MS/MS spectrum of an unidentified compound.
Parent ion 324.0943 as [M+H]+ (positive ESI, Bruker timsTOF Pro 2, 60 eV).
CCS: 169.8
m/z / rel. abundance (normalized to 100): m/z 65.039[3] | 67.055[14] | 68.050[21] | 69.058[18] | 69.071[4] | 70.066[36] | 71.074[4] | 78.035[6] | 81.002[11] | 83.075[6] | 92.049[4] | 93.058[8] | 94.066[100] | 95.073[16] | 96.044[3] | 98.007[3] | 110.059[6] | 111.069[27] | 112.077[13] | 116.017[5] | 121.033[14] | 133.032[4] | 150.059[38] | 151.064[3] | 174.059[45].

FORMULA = C12H21NO5S2
SMILES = CS(=O)(=O)C1CCN(C(=O)CS(=O)(=O)C2CCCC2)C1
NAME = 2-(cyclopentanesulfonyl)-1-(3-methanesulfonylpyrrolidin-1-yl)ethan-1-one
